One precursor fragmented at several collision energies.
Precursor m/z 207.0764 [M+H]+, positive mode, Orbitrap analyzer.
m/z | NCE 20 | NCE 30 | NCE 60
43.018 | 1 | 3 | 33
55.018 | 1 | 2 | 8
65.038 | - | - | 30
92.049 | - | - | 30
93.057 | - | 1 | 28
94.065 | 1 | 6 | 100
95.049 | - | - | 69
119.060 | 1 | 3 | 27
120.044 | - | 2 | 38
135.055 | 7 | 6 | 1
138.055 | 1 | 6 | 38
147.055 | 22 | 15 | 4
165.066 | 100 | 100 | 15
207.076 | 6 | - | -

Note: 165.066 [C8H9N2O2+] is the top peak at low CE, replaced by 94.065 [C6H8N+] once the energy is high.
Fragments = 165.066 C8H9N2O2+, 147.055 C8H7N2O+, 138.055 C7H8NO2+, 120.044 C7H6NO+, 119.060 C7H7N2+, 95.049 C6H7O+, 94.065 C6H8N+, 93.057 C6H7N+
Formula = C10H10N2O3
Smiles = O=C1CCNc2ccc(C(=O)O)cc2N1
